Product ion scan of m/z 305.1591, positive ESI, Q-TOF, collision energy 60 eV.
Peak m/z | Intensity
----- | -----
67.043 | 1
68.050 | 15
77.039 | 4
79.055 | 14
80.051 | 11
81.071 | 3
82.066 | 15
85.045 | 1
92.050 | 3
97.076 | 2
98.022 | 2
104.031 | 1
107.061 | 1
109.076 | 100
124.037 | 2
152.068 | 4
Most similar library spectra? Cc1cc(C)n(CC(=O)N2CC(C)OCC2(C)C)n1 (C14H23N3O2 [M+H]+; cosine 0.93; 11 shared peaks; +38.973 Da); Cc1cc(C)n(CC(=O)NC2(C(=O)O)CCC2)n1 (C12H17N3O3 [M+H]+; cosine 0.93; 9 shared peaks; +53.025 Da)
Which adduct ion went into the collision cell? [M+H]+
Candidate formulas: C9H21N8O2P (-2.3 ppm), C13H19F3N4O (+2.4 ppm), C12H24ClF3N2O (-3.6 ppm), C16H18F2N4 (+6.1 ppm), C8H22F2N6O2S (+8.3 ppm); 23 CHNOPSFCl formulas within 10 ppm
Empirical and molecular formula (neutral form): C13H19F3N4O
Precursor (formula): C13H20F3N4O+
Can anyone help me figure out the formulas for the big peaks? 152.068 C6H9F3N+, 109.076 C6H9N2+, 92.050 C6H6N+, 82.066 C5H8N+, 68.050 C4H6N+
Does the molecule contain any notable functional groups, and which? amide; primary amine; piperidine; pyrazole; trifluoromethyl
What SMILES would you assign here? FC(F)(F)C1CCC(N)CN1C(=O)Cn1nc(C)cc1C
